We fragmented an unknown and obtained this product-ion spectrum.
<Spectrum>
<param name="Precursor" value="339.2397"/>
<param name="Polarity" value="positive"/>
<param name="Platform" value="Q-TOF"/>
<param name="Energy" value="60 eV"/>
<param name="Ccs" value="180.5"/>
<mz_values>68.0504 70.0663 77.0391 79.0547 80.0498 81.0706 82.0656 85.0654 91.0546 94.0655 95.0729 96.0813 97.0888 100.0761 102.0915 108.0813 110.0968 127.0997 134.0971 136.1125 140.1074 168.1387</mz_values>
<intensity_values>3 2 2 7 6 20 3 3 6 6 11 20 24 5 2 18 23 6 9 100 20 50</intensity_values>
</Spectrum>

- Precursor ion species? [M+H]+
- From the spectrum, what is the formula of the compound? C17H30N4O3
- Connectivity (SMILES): C1CNC(=O)CN1C(=O)CN(C)C1CCCC1N1CCC(OC)C1
- Compound: 4-(2-{[(1R,2S)-2-(3-methoxypyrrolidin-1-yl)cyclopentyl](methyl)amino}acetyl)piperazin-2-one
